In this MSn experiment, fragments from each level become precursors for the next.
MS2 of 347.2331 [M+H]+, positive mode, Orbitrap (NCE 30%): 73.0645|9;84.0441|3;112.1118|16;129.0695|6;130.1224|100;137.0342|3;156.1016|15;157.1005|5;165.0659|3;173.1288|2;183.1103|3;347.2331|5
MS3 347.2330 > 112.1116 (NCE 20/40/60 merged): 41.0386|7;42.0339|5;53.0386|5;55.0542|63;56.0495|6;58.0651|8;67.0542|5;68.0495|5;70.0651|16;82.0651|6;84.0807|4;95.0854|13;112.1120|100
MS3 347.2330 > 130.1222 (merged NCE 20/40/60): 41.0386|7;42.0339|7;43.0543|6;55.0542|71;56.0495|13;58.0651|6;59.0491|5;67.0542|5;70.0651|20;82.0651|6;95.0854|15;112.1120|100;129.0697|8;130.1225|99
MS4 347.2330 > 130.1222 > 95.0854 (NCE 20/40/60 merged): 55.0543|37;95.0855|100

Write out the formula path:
C20H31N2O3+ -(C13H17NO3)-> C7H14N+
C20H31N2O3+ -(C13H15NO2)-> C7H16NO+ -(H5NO)-> C7H11+
- Based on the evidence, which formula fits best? C20H30N2O3
- Deduced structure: CC1CN(C(=O)NCC2(c3ccccc3)CCOCC2)CC(C)(C)O1
